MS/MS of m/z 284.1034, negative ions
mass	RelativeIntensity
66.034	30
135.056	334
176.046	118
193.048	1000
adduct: [M-H]-
candidate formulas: C11H19F3NO2P (+0.4 ppm), C15H15N3O3 (-2.3 ppm), C8H12FN9O2 (+3.1 ppm); 13 CHNOPSFCl formulas within 5 ppm
formula: C15H15N3O3
fragments: 193.048 C8H7N3O3-, 176.046 C8H6N3O2-, 135.056 C7H7N2O-
smiles: C1(c2ncc(C(=O)NOCc3ccccc3)c(=O)[nH]2)CC1
name: N-(benzyloxy)-2-cyclopropyl-6-oxo-1,6-dihydropyrimidine-5-carboxamide
instrument: Orbitrap ID-X
collision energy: NCE 30
